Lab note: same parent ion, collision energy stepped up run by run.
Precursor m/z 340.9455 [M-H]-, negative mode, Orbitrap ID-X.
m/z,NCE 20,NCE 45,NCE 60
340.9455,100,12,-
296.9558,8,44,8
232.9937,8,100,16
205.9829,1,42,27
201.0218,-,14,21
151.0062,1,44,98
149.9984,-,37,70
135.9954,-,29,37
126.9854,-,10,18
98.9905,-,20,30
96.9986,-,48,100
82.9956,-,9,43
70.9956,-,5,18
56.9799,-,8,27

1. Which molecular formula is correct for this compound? C12H7ClN2O4S2
2. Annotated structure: N#Cc1cc(NS(=O)(=O)c2ccc(C(=O)O)s2)ccc1Cl
